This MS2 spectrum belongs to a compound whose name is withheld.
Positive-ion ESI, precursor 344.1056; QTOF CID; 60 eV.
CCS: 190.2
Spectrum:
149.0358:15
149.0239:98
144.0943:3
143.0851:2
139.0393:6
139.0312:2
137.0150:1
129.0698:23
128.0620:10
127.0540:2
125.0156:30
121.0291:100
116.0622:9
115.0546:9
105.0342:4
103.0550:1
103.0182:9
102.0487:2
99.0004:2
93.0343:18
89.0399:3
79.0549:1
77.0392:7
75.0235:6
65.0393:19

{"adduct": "[M+H]+", "formula": "C19H18ClNO3", "smiles": "O=C(O)c1ccc(C(=O)N2CCC(c3ccc(Cl)cc3)CC2)cc1", "name": "4-[4-(4-chlorophenyl)piperidine-1-carbonyl]benzoic acid"}
